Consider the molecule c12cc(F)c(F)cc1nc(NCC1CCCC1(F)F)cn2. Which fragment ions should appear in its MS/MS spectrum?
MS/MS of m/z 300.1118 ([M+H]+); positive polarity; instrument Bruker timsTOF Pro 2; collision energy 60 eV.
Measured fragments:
m/z 194.0527,6 | 167.0395,13 | 166.0224,25 | 165.0264,100 | 140.0312,4 | 138.0153,16 | 88.0187,6 | 79.0548,3 | 77.0391,5
Ion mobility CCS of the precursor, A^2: 161.2
